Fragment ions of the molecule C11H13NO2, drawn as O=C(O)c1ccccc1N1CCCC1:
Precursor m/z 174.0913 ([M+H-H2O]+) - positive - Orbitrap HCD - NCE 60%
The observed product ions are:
{{128.0616, 100.0} C10H8+ | {154.0647, 39.5} | {95.0488, 36.7} C6H7O+ | {78.0335, 30.4} | {96.0440, 23.0} | {129.0695, 21.7} C10H9+ | {51.0227, 21.0} C4H3+ | {145.0644, 17.7} C10H9O+ | {77.0382, 16.2} C6H5+ | {130.0648, 15.3} C9H8N+ | {156.0806, 14.7} C11H10N+ | {117.0568, 13.2} C8H7N+ | {104.0490, 11.0} C7H6N+ | {155.0726, 9.4} C11H9N+ | {91.0538, 9.3} | {105.0330, 8.7} C7H5O+ | {132.0440, 8.6} C8H6NO+ | {127.0539, 7.6} C10H7+}
